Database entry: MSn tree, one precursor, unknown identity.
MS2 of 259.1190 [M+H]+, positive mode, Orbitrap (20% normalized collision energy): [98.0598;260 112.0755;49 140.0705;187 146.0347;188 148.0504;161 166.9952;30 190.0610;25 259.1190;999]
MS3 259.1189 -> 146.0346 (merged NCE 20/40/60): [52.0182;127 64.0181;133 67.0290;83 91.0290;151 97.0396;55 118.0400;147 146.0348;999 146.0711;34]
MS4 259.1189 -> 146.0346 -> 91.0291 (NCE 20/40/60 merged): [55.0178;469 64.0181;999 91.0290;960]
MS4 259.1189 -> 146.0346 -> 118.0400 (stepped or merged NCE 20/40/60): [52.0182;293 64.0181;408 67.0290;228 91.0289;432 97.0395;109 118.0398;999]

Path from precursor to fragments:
C13H15N4O2+ -(C6H11NO)-> C7H4N3O+ -(C2HNO)-> C5H3N2+
C13H15N4O2+ -(C6H11NO)-> C7H4N3O+ -(CO)-> C6H4N3+
formula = C13H14N4O2
smiles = O=C(c1cnn2ccncc12)N1CCOCC12CC2
